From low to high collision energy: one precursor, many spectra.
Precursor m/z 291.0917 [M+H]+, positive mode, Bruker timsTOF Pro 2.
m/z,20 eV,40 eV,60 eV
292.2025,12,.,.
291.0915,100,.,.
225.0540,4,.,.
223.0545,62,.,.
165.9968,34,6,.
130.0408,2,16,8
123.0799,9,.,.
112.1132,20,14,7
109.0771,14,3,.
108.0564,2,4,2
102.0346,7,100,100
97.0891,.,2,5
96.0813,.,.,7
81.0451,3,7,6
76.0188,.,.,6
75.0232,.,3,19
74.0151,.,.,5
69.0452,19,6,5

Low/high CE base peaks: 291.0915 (C13H15N4O2S+) / 102.0346 (C7H4N+).
formula	C13H14N4O2S
smiles	CC(Cn1cccn1)NS(=O)(=O)c1cccc(C#N)c1
